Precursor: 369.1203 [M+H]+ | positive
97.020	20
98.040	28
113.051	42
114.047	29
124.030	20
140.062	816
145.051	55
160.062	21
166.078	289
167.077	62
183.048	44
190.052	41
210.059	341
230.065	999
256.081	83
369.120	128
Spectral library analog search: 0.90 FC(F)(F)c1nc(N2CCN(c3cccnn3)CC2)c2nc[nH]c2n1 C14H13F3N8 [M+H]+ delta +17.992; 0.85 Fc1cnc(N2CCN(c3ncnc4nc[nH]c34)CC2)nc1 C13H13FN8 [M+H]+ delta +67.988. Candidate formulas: C14H12F4N8 (+2.5 ppm), C21H21ClN2S (+4.4 ppm), C12H22Cl2F4N4 (-7.4 ppm); 125 CHNOPSFCl formulas within 10 ppm. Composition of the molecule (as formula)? C14H12F4N8. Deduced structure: Fc1cnc(N2CCN(c3nc(C(F)(F)F)nc4[nH]cnc34)CC2)nc1. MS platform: Bruker timsTOF Pro 2. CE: 40 eV. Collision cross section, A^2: 179.9.
